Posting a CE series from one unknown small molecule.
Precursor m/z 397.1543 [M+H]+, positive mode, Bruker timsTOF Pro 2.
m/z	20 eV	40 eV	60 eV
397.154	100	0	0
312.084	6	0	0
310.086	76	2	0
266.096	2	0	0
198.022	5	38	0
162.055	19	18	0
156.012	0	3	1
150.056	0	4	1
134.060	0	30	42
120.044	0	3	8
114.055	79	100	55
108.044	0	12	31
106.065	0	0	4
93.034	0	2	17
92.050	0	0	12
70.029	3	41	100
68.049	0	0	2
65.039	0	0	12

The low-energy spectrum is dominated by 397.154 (C17H25N4O5S+), the high-energy spectrum by 70.029 (C3H4NO+).
Formula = C17H24N4O5S
Smiles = CC(=O)Nc1ccc(S(=O)(=O)N2CCN(C(=O)N3CCOCC3)CC2)cc1
